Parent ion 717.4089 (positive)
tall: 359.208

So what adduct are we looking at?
[2M+H]+
Which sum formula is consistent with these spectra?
C19H26N4O3
Rings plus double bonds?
9
Instrument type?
Bruker timsTOF Pro 2
CE:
20 eV
CCS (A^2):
249.4
